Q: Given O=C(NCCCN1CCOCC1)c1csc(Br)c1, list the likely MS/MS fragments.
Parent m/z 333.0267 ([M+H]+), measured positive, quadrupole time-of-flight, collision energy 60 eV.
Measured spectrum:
**ABUNDANT (> 30 %)** 188.901 [C5H2BrOS+]
**LESS ABUNDANT (5–30 %)** 160.906 [C4H2BrS+] / 81.987 [C4H2S+]
